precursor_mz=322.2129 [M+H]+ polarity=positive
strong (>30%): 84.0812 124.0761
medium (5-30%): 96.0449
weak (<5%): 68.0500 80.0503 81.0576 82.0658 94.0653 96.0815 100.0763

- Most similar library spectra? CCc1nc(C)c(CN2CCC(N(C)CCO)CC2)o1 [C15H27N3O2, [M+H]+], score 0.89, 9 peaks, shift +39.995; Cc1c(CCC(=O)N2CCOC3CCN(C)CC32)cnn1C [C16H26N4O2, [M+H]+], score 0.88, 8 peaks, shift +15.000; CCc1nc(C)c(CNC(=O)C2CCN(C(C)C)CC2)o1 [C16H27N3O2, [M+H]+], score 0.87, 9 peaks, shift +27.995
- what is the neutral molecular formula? C17H27N3O3
- Assign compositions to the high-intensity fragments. 124.0761 C7H10NO+; 100.0763 C5H10NO+; 96.0815 C6H10N+; 96.0449 C5H6NO+; 84.0812 C5H10N+; 82.0658 C5H8N+
- Is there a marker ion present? 100.0763 = methylene-morpholinium, 84.0812 = tetrahydropyridinium (piperidine type)
- Deduced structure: CCc1nc(C)c(CN2CCCCC2C(=O)N2CCOCC2)o1
- Instrument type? Bruker timsTOF Pro 2
- Which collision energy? 60 eV
- CCS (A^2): 178.1
